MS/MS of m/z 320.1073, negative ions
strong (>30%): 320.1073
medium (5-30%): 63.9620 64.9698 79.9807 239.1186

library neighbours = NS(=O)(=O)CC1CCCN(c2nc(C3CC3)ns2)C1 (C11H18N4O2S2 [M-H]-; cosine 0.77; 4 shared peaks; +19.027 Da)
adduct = [M-H]-
neutral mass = 321.1147
formula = C15H19N3O3S
smiles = NS(=O)(=O)CC1CCCN(C(=O)c2cc3ccccc3[nH]2)C1
instrument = Orbitrap ID-X
collision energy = NCE 20
